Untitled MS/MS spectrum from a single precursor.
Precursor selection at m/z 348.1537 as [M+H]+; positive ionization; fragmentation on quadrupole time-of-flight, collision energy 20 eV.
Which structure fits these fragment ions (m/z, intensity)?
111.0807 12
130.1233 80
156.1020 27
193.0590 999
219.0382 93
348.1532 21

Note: [M+H]+ assumed; M = 348.1537 - 1.0073 = 347.1464 Da.
Accurate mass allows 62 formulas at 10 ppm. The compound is C15H20F3N3O3 (+2.2 ppm, 6 rings plus double bonds).
Fragment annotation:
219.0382 C8H6F3N2O2+, loss of C7H15NO
193.0590 C7H8F3N2O+, loss of C8H13NO2
130.1233 C7H16NO+, loss of C8H5F3N2O2
For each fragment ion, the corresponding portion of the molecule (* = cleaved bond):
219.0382 *C(=O)Nc1cccn(CC(F)(F)F)c1=O
193.0590 *Nc1cccn(CC(F)(F)F)c1=O
130.1233 *NCCC1CCCCO1
The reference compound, O=C(NCCC1CCCCO1)Nc1cccn(CC(F)(F)F)c1=O, has the formula C15H20F3N3O3.
